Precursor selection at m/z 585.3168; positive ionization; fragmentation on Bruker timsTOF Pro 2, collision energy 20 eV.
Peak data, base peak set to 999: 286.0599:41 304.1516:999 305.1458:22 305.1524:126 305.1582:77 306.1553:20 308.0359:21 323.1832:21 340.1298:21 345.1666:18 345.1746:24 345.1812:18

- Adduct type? [2M+Na]+
- Exact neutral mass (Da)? 281.1627
- Candidate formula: C15H23NO4
- Major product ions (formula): 304.1516 C15H23NNaO4+
- Elucidated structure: O=C(O)CN(C(=O)CC1=CCCCC1)C1CCOCC1
- Which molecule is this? 2-[2-(cyclohex-1-en-1-yl)-N-(oxan-4-yl)acetamido]acetic acid
